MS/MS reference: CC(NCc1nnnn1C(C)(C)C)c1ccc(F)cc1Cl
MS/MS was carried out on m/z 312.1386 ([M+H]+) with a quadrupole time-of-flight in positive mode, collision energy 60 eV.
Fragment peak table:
large [>30%]	101.039 / 121.045
medium [5-30%]	71.036 / 75.024 / 122.053 / 129.045 / 137.016 / 157.022
Collision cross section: 243.9
